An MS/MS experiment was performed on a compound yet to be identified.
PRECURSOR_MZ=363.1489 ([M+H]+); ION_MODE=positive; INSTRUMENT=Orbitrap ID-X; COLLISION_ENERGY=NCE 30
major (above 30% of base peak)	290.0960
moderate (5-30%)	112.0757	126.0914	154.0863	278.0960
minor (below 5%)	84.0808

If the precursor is [M+H]+, then M = 363.1489 - 1.0073 = 362.1416 Da.
Within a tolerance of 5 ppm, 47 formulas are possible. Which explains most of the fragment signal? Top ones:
C10H22N10OS2 -0.9 ppm, 100%
C17H22N4O3S +1.0 ppm, 100%
C16H24ClFN2O4 +2.1 ppm, 100%
C15H24FN2O5P +2.6 ppm, 100%
C14H20F2N4O5 +4.0 ppm, 100%
Tie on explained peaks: C17H22N4O3S vs C10H22N10OS2. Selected C17H22N4O3S at +1.0 ppm, RDBE 9.
Annotated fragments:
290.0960 C14H16N3O2S+, loss of C3H7NO
278.0960 C13H16N3O2S+, loss of C4H7NO
126.0914 C7H12NO+, loss of C10H11N3O2S
112.0757 C6H10NO+, loss of C11H13N3O2S
Substructures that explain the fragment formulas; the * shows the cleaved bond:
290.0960 *Cc1ccc(-c2noc(C3CCN(C(C)=O)CC3)n2)s1
278.0960 *c1ccc(-c2noc(C3CCN(C(C)=O)CC3)n2)s1
126.0914 *C1CCN(C(C)=O)CC1
Identified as N-({5-[5-(1-ACETYLPIPERIDIN-4-YL)-1,2,4-OXADIAZOL-3-YL]THIOPHEN-2-YL}METHYL)PROPANAMIDE (C17H22N4O3S); SMILES: CCC(=O)NCc1ccc(-c2noc(C3CCN(C(C)=O)CC3)n2)s1
